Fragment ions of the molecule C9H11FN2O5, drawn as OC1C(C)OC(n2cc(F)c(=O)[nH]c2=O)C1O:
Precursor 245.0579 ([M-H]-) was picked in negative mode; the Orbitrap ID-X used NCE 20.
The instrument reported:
strong (>30%): 129.010 [C4H2FN2O2-] 171.021 [C6H4FN2O3-] 245.057 [C9H10FN2O5-]
medium (5-30%): 41.998 [CNO-] 84.025 108.009 [C5H2NO2-] 128.015 [C5H3FNO2-] 180.989 202.051 [C8H9FNO4-]
